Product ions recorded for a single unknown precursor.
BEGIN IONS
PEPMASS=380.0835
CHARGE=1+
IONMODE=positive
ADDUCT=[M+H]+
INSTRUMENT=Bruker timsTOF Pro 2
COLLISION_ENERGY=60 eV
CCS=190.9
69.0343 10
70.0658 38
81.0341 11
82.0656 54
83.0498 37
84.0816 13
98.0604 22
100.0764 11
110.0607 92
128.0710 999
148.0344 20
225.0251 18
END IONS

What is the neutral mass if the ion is [M+H]+? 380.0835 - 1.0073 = 379.0762 Da.
Considering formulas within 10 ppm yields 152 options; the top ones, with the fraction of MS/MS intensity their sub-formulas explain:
C14H13N5O8 -0.5 ppm, 100%
C10H9F4N9O3 -0.6 ppm, 100%
C14H21NO7S2 +0.7 ppm, 100%
C17H18ClN3O3S +1.3 ppm, 100%
Explained-intensity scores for C17H18ClN3O3S and C14H13N5O8 are indistinguishable; the molecular formula is C17H18ClN3O3S (+1.3 ppm, RDBE 10).
Candidate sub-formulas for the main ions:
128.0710 C6H10NO2+, loss of C11H9ClN2OS
110.0607 C6H8NO+, loss of C11H11ClN2O2S
83.0498 C5H7O+, loss of C12H12ClN3O2S
82.0656 C5H8N+, loss of C12H11ClN2O3S
70.0658 C4H8N+, loss of C13H11ClN2O3S; pyrrolinium (proline/pyrrolidine immonium)
Observed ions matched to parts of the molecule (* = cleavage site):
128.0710 *CN1CCC(C(=O)O)C1
82.0656 *CN1CCC(*)C1
70.0658 *C1CCN(*)C1
These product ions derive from Cc1sc(NC(=O)CN2CCC(C(=O)O)C2)nc1-c1ccc(Cl)cc1, molecular formula C17H18ClN3O3S.
